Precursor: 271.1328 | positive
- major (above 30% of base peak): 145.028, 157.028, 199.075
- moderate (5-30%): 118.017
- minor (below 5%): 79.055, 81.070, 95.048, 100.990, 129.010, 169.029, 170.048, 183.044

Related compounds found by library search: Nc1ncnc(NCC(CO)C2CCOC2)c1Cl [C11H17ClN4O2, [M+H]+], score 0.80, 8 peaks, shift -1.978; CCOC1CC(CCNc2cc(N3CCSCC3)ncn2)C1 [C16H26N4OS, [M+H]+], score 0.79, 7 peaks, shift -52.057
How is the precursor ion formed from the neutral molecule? [M+H]+
Identify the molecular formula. C12H19ClN4O
MS2 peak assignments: 199.075 C8H12ClN4+, 157.028 C5H6ClN4+, 145.028 C4H6ClN4+
Please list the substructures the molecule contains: pyrimidine; aryl chloride
Which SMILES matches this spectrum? CCOC1CC(CCNc2ncnc(N)c2Cl)C1
MS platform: Bruker timsTOF Pro 2
Energy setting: 40 eV
Collision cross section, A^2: 163.6
